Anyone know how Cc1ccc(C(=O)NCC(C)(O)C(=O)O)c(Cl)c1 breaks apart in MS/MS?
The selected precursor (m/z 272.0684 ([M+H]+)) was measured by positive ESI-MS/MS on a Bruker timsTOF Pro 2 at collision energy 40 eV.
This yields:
(89.039,6) <C7H5+>
(99.000,3)
(125.016,47) <C7H6Cl+>
(153.011,100) <C8H6ClO+>
CCS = 156.4
